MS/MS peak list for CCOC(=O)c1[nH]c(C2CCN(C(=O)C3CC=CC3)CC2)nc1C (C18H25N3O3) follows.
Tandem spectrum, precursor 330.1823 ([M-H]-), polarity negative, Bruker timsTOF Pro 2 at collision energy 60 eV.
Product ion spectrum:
**> 30 %** 135.0931 [C8H11N2-]; 164.1191 [C9H14N3-]
**5–30 %** 79.0300 [C4H3N2-]; 107.0612 [C6H7N2-]; 120.0708 [C7H8N2-]; 133.0763 [C8H9N2-]; 147.0931 [C9H11N2-]; 162.1040 [C9H12N3-]
**≤ 5 %** 192.0896 [C10H12N2O2-]; 208.1056
Ion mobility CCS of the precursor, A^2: 201.5
